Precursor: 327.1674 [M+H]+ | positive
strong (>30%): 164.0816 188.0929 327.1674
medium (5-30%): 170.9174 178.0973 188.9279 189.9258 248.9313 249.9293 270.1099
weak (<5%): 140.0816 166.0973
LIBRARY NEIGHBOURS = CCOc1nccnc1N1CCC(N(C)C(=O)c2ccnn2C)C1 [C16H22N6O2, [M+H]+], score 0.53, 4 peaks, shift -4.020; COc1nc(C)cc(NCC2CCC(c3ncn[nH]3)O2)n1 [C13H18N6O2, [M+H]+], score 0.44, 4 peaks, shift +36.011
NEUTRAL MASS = 326.1604
FORMULA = C15H18N8O
FRAGMENTS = 188.0929 C9H10N5+, 178.0973 C9H12N3O+, 166.0973 C8H12N3O+, 164.0816 C8H10N3O+, 140.0816 C6H10N3O+
RDBE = 11
SMILES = Cc1nnc2ccc(N3CC(N(C)c4nccn(C)c4=O)C3)nn12
INSTRUMENT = Orbitrap ID-X
COLLISION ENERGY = NCE 20%
